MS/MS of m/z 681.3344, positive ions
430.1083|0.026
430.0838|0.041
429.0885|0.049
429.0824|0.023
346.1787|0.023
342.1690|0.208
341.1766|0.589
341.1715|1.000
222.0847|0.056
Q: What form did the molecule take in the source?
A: [2M+H]+
Q: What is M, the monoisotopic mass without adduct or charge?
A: 340.1648
Q: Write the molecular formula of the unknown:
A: C17H20N6O2
Q: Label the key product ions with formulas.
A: 341.1715 C17H21N6O2+
Q: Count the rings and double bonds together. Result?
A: 11
Q: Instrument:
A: Bruker timsTOF Pro 2
Q: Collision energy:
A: 20 eV
Q: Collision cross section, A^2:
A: 241.1
